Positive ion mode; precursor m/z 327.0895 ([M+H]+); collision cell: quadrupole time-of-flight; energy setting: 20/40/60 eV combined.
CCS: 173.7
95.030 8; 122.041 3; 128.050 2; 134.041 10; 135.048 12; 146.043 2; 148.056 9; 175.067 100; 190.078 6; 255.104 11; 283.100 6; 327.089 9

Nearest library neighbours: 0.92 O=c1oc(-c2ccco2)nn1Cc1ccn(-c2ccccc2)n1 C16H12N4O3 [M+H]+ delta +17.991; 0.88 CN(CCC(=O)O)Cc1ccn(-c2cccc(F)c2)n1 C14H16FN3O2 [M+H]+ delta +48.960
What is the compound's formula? C16H11FN4O3
Which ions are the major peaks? 283.100 C15H12FN4O+, 175.067 C10H8FN2+, 95.030 C6H4F+
Annotation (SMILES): O=c1oc(-c2ccco2)nn1Cc1ccn(-c2cccc(F)c2)n1
Name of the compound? 3-{[1-(3-fluorophenyl)-1H-pyrazol-3-yl]methyl}-5-(furan-2-yl)-2,3-dihydro-1,3,4-oxadiazol-2-one
